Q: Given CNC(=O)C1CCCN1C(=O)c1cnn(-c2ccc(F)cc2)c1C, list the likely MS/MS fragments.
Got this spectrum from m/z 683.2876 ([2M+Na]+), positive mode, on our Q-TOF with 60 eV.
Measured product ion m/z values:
[{83.0723, 2} = C5H9N+; {110.0978, 2}; {139.1227, 9}; {153.1025, 3}; {353.1381, 100} = C17H19FN4NaO2+]
CCS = 257.0
